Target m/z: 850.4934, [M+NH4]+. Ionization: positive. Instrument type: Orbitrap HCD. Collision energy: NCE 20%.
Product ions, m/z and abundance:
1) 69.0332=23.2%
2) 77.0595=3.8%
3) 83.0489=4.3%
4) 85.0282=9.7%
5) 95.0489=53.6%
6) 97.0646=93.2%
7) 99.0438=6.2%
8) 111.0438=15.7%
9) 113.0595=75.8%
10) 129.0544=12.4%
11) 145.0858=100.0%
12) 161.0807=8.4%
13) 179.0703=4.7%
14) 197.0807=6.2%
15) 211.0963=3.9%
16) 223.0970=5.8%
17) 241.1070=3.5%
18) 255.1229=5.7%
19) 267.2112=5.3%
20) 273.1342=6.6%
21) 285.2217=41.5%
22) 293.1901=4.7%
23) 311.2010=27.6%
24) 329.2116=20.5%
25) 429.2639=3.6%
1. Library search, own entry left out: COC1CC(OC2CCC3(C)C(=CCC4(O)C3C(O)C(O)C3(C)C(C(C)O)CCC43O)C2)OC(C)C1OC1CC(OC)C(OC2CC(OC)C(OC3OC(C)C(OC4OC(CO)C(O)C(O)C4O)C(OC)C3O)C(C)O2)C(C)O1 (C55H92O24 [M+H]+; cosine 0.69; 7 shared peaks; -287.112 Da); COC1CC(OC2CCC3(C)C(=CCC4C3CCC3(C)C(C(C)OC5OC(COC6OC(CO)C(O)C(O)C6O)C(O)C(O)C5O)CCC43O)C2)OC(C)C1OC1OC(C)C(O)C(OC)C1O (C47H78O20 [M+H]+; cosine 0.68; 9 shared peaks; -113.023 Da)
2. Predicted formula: C45H68O14
3. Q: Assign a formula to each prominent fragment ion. 285.2217 C20H29O+, 145.0858 C7H13O3+, 113.0595 C6H9O2+, 97.0646 C6H9O+, 95.0489 C6H7O+
4. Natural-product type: Terpenoids / Steroids / Pregnane steroids
5. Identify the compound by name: Marsdenoside B
6. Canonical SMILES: CC=C(C)C(=O)OC1C2C3(C)CCC(OC4CC(OC)C(OC5OC(C)C(O)C(OC)C5O)C(C)O4)CC3CCC23OC32CCC(C(C)=O)C2(C)C1OC(=O)C(C)=CC
7. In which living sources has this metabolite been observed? Marsdenia tenacissima
